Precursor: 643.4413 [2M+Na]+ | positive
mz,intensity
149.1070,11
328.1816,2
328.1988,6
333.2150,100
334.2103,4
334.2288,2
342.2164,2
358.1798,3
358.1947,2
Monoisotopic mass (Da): 310.2256. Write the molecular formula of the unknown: C17H30N2O3. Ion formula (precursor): C34H60N4NaO6+. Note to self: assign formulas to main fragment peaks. 333.2150 C17H30N2NaO3+, 149.1070 C9H13N2+. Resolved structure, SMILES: CC1CN(C(=O)CCC2CCCCO2)CC1N1CCOCC1. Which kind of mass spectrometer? Bruker timsTOF Pro 2. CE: 40 eV. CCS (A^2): 257.9.
